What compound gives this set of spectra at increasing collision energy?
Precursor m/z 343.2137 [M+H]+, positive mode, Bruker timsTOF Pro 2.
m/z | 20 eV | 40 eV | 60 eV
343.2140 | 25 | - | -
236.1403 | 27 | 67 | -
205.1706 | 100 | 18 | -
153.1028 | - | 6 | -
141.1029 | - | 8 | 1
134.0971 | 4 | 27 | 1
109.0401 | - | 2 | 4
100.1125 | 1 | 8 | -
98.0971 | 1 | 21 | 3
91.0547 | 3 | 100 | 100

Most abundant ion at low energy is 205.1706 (C13H21N2+); at high energy it is 91.0547 (C7H7+).
Fragments	236.1403 C12H18N3O2+, 205.1706 C13H21N2+, 134.0971 C9H12N+, 98.0971 C6H12N+, 91.0547 C7H7+
Formula	C19H26N4O2
Smiles	Cc1noc(C)c1NC(=O)N1CCN(Cc2ccccc2)C(C)(C)C1
